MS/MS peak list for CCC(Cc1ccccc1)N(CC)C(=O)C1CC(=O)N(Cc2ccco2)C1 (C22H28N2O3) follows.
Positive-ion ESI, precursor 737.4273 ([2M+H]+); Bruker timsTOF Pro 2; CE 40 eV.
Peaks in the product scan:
1) 81.034	55.4 C5H5O+
2) 169.098	7.5 C8H13N2O2+
3) 260.164	3.9 C16H22NO2+
4) 272.165	6.4 C17H22NO2+
5) 301.192	100.0 C18H25N2O2+
6) 369.218	34.9 C22H29N2O3+
